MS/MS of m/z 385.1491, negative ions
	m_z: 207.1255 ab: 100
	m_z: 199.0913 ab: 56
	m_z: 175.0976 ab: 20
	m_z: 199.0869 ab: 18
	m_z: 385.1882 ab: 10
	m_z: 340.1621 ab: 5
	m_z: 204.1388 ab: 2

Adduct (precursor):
[M-H]-
Formulas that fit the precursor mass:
C17H21F3N4O3 (-0.5 ppm), C11H23FN6O8 (+0.6 ppm), C16H28F2O6S (-2.8 ppm), C10H24F2N10S2 (-8.1 ppm), C26H18N4 (+8.4 ppm); 110 CHNOPSFCl formulas within 10 ppm
Formula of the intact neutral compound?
C17H21F3N4O3
Annotate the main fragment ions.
207.1255 C10H15N4O-, 175.0976 C9H11N4-
Anyone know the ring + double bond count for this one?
8
What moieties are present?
alcohol; methoxy; benzene ring; piperidine; pyrimidine; trifluoromethyl
Structure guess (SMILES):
COc1cc2nc(N3CCC(C(F)(F)F)C(CO)C3)nc(N)c2cc1OC
MS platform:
Bruker timsTOF Pro 2
Energy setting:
stepped 20/40/60 eV
Collision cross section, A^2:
202.6
